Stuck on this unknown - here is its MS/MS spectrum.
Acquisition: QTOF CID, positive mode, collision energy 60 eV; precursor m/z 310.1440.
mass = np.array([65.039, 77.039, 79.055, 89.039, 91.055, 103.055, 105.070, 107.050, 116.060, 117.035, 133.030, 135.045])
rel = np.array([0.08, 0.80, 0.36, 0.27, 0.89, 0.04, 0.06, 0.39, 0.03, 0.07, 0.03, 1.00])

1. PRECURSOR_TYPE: [M+H]+
2. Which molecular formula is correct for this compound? C19H19NO3
3. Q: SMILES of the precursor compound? O=C(CC1(c2ccccc2)CC1)NCc1cccc(C(=O)O)c1
